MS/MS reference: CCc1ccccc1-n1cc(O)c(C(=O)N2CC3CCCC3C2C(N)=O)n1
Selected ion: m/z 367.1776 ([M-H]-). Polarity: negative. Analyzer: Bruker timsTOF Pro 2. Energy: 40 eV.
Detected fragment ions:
over 30%: 130.066 132.082 154.087 160.077 179.083 [C9H11N2O2-] 206.094 [C10H12N3O2-] 230.094 [C12H12N3O2-] 324.172 [C19H22N3O2-] 349.168 [C20H21N4O2-] | 5 to 30%: 145.054 153.104 [C8H13N2O-] 159.069 186.080 [C11H10N2O-] 187.087 [C11H11N2O-] 191.082 [C10H11N2O2-] 193.099 212.083 [C12H10N3O-] 297.161 [C18H21N2O2-] 322.156 [C19H20N3O2-]
Collision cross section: 191.0
